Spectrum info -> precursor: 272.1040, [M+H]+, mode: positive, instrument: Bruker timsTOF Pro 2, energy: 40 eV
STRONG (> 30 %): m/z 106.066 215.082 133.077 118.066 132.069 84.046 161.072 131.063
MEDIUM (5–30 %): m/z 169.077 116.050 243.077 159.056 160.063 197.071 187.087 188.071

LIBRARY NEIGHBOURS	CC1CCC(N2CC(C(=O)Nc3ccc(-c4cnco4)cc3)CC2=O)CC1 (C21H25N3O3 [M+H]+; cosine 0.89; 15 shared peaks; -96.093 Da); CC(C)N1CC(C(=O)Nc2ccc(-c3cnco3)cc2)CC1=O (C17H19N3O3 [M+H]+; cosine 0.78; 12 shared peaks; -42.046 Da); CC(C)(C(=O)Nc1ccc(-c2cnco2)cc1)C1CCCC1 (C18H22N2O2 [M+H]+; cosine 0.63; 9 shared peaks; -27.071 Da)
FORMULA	C14H13N3O3
PRECURSOR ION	C14H14N3O3+
SMILES	C1(=O)CC(C(=O)Nc2ccc(-c3cnco3)cc2)CN1
